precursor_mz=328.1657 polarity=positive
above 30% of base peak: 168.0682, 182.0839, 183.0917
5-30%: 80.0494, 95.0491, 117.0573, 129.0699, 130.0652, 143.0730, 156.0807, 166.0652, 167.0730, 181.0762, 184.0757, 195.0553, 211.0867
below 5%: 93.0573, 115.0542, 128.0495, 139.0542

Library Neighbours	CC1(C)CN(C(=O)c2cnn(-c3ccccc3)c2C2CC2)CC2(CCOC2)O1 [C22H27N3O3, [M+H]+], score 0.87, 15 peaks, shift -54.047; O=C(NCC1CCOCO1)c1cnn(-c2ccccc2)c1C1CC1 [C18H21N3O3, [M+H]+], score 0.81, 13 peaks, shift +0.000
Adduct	[M+H]+
Formula	C18H21N3O3
Precursor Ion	C18H22N3O3+
Fragments	211.0867 C13H11N2O+; 183.0917 C12H11N2+; 182.0839 C12H10N2+; 181.0762 C12H9N2+; 168.0682 C11H8N2+; 167.0730 C12H9N+; 166.0652 C12H8N+; 80.0494 C5H6N+
Smiles	O=C(NCC1COCCO1)c1cnn(-c2ccccc2)c1C1CC1
Instrument	Orbitrap ID-X
Collision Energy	NCE 60
